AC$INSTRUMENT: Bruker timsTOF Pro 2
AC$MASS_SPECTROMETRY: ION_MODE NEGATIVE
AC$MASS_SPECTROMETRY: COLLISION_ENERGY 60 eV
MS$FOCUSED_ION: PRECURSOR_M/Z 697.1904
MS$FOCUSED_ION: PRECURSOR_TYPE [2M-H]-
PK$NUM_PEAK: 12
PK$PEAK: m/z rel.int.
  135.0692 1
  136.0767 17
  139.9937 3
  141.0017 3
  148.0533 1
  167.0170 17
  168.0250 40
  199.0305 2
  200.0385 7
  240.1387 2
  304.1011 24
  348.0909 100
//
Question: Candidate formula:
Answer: C17H19NO5S
Question: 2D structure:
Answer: COCc1cccc(NS(=O)(=O)c2ccc(CCC(=O)O)cc2)c1
